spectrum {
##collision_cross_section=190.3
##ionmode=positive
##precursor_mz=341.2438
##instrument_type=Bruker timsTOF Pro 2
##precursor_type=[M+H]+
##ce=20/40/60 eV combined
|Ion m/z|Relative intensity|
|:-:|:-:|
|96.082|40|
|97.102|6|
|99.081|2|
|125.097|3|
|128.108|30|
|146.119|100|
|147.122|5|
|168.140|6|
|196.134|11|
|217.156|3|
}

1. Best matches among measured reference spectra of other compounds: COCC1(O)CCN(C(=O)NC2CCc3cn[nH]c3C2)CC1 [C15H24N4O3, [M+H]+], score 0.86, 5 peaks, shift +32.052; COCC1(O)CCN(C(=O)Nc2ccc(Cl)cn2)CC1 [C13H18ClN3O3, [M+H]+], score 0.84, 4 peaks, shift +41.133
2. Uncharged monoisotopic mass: 340.2362
3. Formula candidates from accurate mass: C18H32N2O4 (+0.9 ppm), C13H33ClN6O2 (+3.4 ppm), C16H29FN6O (-6.4 ppm), C21H34ClF (+9.5 ppm); 19 CHNOPSFCl formulas within 10 ppm
4. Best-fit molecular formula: C18H32N2O4
5. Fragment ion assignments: 196.134 C11H18NO2+; 146.119 C7H16NO2+; 128.108 C7H14NO+; 97.102 C7H13+; 96.082 C6H10N+
6. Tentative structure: C(OC)C1(O)CCN(C(=O)C(C)NC(=O)CC2CCCCC2)CC1
